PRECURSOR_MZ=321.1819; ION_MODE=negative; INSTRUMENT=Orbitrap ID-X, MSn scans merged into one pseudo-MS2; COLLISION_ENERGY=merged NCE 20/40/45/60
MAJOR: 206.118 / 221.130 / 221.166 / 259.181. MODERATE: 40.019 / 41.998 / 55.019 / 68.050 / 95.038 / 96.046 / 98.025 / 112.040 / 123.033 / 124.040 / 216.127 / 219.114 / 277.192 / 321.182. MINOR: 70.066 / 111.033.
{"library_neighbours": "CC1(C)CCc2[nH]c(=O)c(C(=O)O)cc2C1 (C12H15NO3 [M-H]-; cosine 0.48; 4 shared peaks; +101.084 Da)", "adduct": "[M-H]-", "formula": "C17H26N2O4", "fragments": "259.181 C16H23N2O-; 221.130 C12H17N2O2-; 206.118 C12H16NO2-", "smiles": "CCCC(C(=O)O)N1C(=O)C2CC3CCCCC3N2C(=O)C1C", "name": "Perindoprilat Lactam A"}
